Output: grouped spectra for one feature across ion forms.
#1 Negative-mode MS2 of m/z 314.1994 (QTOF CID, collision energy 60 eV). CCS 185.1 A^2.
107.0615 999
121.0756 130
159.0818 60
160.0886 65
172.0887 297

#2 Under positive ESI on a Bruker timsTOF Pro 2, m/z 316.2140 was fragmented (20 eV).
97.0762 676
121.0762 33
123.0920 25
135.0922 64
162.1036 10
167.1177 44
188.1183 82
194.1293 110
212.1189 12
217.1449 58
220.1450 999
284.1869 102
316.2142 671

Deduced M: 315.2067 from 314.1994 as [M-H]-; 315.2067 from 316.2140 as [M+H]+.
formula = C17H25N5O
fragments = from the [M-H]- precursor, 172.0887 C10H10N3-, 160.0886 C9H10N3-, 121.0756 C7H9N2-, 107.0615 C6H7N2-
name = 5-{[(2S,4R)-2-(4,5-dimethyl-1H-imidazol-2-yl)-4-methoxypyrrolidin-1-yl]methyl}-2-ethylpyrimidine
smiles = CCc1ncc(CN2CC(OC)CC2c2nc(C)c(C)[nH]2)cn1
